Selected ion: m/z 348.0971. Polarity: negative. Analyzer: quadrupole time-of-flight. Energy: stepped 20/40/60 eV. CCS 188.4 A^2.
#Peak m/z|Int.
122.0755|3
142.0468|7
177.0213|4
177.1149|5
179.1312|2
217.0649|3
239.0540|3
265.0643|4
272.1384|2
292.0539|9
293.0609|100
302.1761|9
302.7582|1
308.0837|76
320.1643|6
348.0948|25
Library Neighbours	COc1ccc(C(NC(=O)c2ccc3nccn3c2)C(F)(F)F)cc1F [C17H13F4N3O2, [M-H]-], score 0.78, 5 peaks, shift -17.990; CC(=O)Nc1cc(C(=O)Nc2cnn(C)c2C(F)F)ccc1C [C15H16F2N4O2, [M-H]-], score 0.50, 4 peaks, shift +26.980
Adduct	[M-H]-
Candidate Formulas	C18H18F2NO2P (+0.2 ppm), C14H24ClN3OS2 (-1.6 ppm), C17H14F3N3O2 (+1.6 ppm), C10H25FN3O3PS2 (-4.4 ppm), C12H21ClN5O3P (-7.7 ppm); 89 CHNOPSFCl formulas within 10 ppm
Formula	C17H14F3N3O2
Fragments	308.0837 C17H11FN3O2-; 293.0609 C16H8FN3O2-; 292.0539 C16H7FN3O2-
Rdbe	11
Smiles	FC(F)(F)C(NC(=O)c1ccc2nccn2c1)c1ccc(OC)cc1
